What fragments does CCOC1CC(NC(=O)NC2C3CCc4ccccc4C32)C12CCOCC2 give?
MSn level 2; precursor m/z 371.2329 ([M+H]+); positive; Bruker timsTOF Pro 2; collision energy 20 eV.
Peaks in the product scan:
INTENSE (30-100%)	160.1127
MODERATE (5-30%)	143.0860 186.1494 212.1286 371.2334
FAINT (0-5%)	123.0809 140.1072
Ion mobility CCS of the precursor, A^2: 188.2
